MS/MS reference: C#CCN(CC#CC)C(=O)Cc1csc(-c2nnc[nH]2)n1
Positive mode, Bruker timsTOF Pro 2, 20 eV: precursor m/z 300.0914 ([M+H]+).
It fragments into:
91.055 (22, C7H7+), 93.058 (33, C6H7N+), 108.082 (715, C7H10N+), 165.024 (897, C6H5N4S+), 167.020 (45), 193.018 (999, C7H5N4OS+), 195.014 (58), 217.055 (21), 230.050 (38, C10H8N5S+), 248.060 (83, C10H10N5OS+), 260.061 (42, C11H10N5OS+), 300.092 (744, C14H14N5OS+)
